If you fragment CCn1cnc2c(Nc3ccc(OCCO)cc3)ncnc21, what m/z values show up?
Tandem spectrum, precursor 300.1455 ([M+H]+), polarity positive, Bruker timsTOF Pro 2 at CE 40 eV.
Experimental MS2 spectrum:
peakList <- data.frame(mass = c(109.053, 135.055, 148.075, 198.078, 199.086, 200.089, 201.078, 210.079, 211.074, 226.095, 227.096, 228.089, 238.110, 239.106, 240.089, 254.104, 255.111, 256.120, 272.115, 300.146),
  ab = c(74, 43, 59, 54, 65, 102, 61, 124, 57, 498, 402, 999, 107, 37, 69, 457, 271, 384, 253, 215))
CCS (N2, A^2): 176.8
